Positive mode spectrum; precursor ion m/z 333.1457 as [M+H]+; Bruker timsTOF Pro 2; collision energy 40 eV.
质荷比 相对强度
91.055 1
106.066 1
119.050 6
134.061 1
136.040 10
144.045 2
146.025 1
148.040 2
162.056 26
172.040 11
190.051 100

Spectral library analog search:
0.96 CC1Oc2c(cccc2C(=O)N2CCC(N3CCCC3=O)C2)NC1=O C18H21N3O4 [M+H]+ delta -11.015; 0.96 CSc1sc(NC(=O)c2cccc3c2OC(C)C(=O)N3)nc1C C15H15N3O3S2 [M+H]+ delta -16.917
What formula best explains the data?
C17H20N2O5
Best-matching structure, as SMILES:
CC1Oc2c(cccc2C(=O)N2CCCC(C)(C(=O)O)C2)NC1=O
Identify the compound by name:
3-methyl-1-(2-methyl-3-oxo-3,4-dihydro-2H-1,4-benzoxazine-8-carbonyl)piperidine-3-carboxylic acid
